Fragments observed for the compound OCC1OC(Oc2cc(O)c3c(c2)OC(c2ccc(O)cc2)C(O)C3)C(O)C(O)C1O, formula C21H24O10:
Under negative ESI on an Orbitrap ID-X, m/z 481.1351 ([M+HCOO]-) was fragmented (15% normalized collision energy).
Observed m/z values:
435.127, 0.428 C21H23O10-; 299.075, 0.051 C13H15O8-; 273.075, 1.000 C15H13O5-
137.024, 0.020 C7H5O3-
